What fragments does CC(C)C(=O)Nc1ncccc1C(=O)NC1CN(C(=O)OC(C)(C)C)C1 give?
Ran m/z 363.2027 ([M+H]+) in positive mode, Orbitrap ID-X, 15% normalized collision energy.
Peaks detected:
191.0811:12.7; 193.1077:2.2; 219.0873:12.5; 237.0979:8.4; 263.1496:9.3; 307.1398:100.0
